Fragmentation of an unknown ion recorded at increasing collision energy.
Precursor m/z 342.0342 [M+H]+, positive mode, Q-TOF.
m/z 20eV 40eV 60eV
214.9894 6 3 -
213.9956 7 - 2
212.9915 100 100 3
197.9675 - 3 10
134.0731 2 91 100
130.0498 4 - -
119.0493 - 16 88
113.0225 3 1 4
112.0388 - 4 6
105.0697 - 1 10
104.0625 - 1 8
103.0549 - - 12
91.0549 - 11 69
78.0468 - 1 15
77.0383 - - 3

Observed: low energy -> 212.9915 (C9H10BrO+) base peak; high energy -> 134.0731 (C9H10O+) base peak.
Question: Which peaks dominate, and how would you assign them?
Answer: 212.9915 C9H10BrO+, 197.9675 C8H7BrO+, 134.0731 C9H10O+, 105.0697 C8H9+, 103.0549 C8H7+, 91.0549 C7H7+, 78.0468 C6H6+
Question: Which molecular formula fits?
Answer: C14H16BrNO4
Question: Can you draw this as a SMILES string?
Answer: COc1ccc(C(C)NC(=O)C2CC2C(=O)O)cc1Br
